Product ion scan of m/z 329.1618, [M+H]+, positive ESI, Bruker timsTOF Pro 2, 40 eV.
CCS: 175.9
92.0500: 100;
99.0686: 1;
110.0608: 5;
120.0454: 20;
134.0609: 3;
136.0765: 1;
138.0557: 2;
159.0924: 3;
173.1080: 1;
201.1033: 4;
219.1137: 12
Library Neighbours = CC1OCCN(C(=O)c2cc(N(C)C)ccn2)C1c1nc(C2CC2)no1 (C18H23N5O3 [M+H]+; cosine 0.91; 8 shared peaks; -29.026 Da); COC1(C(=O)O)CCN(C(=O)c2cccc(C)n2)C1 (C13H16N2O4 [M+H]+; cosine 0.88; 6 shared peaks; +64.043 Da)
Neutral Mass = 328.1535
Formula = C17H20N4O3
Fragments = 219.1137 C12H15N2O2+, 201.1033 C12H13N2O+, 159.0924 C10H11N2+, 120.0454 C7H6NO+, 110.0608 C6H8NO+, 92.0500 C6H6N+
Smiles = C1(C)OCCN(C(=O)c2cccc(C)n2)C1c1nc(C2CC2)no1
